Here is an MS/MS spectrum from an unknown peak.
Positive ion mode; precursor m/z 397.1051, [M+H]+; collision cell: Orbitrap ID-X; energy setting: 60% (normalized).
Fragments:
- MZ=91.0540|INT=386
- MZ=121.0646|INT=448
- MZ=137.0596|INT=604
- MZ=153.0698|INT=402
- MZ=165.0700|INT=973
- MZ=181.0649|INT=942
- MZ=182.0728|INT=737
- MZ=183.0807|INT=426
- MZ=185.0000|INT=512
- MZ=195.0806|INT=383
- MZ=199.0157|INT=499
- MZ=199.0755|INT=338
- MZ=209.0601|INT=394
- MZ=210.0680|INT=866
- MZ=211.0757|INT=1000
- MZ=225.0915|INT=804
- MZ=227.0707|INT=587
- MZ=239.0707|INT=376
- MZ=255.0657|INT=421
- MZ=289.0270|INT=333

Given [M+H]+, one obtains M = 397.1051 - 1.0073 = 396.0978 Da.
5 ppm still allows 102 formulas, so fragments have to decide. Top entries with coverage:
C15H18Cl2N8O -0.6 ppm, 97%
C11H21N6O6PS -0.7 ppm, 100%
C18H13FN6O4 -1.0 ppm, 97%
C18H21O8P +1.1 ppm, 100%
Parsimony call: C18H21O8P (+1.1 ppm, RDBE 9) beats C11H21N6O6PS, which covers the fragments equally but needs more heteroatom kinds.
Explained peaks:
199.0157 C8H8O4P+, loss of C10H14O4
185.0000 C7H6O4P+, loss of C11H16O4
137.0596 C8H9O2+, loss of C10H13O6P
121.0646 C8H9O+, loss of C10H13O7P
91.0540 C7H7+, loss of C11H15O8P; benzyl/tropylium
Structural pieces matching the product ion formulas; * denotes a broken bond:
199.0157 *C=Cc1ccc(*)c(OP(=O)(O)O)c1
The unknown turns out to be Fosbretabulin; its formula is C18H21O8P and its SMILES is COc1ccc(C=Cc2cc(OC)c(OC)c(OC)c2)cc1OP(=O)(O)O.
